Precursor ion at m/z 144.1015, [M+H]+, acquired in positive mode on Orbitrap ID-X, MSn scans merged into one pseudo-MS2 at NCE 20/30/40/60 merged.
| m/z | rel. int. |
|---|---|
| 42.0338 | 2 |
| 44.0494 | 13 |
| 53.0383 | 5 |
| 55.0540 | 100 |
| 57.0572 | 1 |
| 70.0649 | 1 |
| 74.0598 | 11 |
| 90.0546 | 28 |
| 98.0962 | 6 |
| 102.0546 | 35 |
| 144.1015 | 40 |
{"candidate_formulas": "C7H13NO2 (-2.8 ppm)", "formula": "C7H13NO2", "fragments": "102.0546 C4H8NO2+; 90.0546 C3H8NO2+; 55.0540 C4H7+", "smiles": "CN(CC(=O)O)C1CCC1", "name": "2-[cyclobutyl(methyl)amino]acetic acid"}
